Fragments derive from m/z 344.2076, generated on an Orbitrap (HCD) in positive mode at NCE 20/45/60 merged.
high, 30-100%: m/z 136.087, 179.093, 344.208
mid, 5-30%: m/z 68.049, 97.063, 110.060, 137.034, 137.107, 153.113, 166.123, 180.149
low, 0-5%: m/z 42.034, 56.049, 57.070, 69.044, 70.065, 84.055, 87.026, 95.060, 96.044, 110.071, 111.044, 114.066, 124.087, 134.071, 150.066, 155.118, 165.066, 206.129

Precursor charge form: [M+H]+
Monoisotopic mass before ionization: 343.2008
Formula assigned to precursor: C18H26N5O2+
Major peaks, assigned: 179.093 C8H11N4O+; 136.087 C7H10N3+; 110.060 C6H8NO+
Annotation, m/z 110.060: C6H8NO+
Which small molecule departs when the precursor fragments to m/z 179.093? C10H15NO
Are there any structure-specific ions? 57.070 = butyl cation
Chemical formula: C18H25N5O2
RDBE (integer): 9
Anyone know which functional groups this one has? urea; benzene ring
Structure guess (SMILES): Cc1nc2n(n1)CC(NC(=O)Nc1cccc(OCC(C)C)c1)CC2
